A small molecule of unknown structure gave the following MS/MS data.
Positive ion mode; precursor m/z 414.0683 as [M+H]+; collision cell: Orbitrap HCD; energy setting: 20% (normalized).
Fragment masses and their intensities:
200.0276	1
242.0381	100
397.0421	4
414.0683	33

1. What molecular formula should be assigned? C18H15N5O3S2
2. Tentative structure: C(=O)(CSc1nnc2ccc3ccccc3n12)Nc1ccc(S(N)(=O)=O)cc1
